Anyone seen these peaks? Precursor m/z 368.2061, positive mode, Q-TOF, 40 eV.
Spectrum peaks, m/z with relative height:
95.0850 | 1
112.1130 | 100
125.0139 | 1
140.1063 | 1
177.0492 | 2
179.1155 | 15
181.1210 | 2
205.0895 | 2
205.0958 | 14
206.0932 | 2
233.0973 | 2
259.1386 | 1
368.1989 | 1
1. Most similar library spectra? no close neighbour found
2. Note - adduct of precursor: [M+Na]+
3. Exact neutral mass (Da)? 345.2165
4. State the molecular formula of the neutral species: C18H27N5O2
5. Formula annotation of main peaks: 205.0958 C9H14N2NaO2+, 179.1155 C8H16N2NaO+, 112.1130 C7H14N+
6. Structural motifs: amide; nitrile; urea; piperidine
7. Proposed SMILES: CC(C)(C)n1cc(C#N)cc1NC(=O)NCCC(=O)N1CCCCC1
